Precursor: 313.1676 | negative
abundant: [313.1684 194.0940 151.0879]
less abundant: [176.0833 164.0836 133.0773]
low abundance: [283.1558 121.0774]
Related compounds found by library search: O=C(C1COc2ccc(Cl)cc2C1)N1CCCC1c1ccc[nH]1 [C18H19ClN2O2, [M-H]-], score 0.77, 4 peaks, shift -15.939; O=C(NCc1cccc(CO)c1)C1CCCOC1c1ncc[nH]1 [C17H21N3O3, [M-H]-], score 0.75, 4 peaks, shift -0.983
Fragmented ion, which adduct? [M-H]-
State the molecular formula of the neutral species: C17H22N4O2
Which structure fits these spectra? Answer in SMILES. c1ccc(C)c(CCNC(=O)C2CCCOC2c2ncc[nH]2)n1
Compound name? (2R,3R)-2-(1H-imidazol-2-yl)-N-[2-(3-methylpyridin-2-yl)ethyl]oxane-3-carboxamide
Which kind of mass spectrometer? Bruker timsTOF Pro 2
Which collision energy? 20 eV
CCS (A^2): 175.8
